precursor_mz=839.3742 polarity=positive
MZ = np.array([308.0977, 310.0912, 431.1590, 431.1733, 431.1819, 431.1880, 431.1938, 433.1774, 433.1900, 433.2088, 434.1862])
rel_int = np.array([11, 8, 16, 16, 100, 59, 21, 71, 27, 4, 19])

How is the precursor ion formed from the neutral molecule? [2M+Na]+. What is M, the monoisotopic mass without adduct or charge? 408.1928. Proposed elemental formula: C20H29ClN4O3. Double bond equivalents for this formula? 8. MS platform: Bruker timsTOF Pro 2. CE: 60 eV. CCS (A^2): 287.1.
